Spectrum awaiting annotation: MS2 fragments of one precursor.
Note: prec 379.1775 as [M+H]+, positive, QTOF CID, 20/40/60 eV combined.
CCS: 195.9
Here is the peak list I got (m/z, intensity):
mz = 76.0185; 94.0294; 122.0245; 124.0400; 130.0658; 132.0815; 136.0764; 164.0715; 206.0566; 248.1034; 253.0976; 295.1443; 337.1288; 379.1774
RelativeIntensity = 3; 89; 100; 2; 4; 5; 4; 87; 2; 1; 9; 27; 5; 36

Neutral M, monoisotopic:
378.1692
Fragmentation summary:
164.0715 C9H10NO2+, 122.0245 C6H4NO2+, 94.0294 C5H4NO+
Mass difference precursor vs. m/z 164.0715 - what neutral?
C12H13N3O
Formula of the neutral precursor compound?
C21H22N4O3
Equivalents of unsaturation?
13
Anyone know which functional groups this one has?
amide; benzene ring; pyridine
Q: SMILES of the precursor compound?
Cc1nnc(C2Cc3ccccc3CN2C(=O)c2cncc(OC(C)C)c2)o1
